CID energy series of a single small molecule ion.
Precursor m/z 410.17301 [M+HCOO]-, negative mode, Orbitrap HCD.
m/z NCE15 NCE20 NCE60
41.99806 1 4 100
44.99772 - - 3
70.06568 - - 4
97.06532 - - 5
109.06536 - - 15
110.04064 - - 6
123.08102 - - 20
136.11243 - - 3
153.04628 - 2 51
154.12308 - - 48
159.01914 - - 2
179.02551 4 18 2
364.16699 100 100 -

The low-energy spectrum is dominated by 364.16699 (C18H23FN3O4-), the high-energy spectrum by 41.99806 (CNO-).
- What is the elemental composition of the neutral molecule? C18H24FN3O4
- Elucidated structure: C1(O)CCCCC1C1COCCN1C(=O)Nc1ccc(F)c(C(N)=O)c1
